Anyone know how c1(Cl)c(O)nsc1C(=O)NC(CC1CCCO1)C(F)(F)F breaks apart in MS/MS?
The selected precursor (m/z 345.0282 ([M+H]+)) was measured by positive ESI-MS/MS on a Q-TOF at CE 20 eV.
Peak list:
| m/z | rel. int. | ion |
|---|---|---|
| 345.0285 | 100 | C11H13ClF3N2O3S+ |
| 327.0186 | 80 | C11H11ClF3N2O2S+ |
| 149.0579 | 58 | C7H8F3+ |
| 178.9682 | 53 |  |
| 161.9418 | 48 |  |
| 307.0121 | 19 |  |
| 315.0179 | 12 | C10H11ClF3N2O2S+ |
| 166.0848 | 5 | C7H11F3N+ |
| 129.0518 | 5 |  |
| 165.0528 | 2 | C7H8F3O+ |
CCS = 166.3
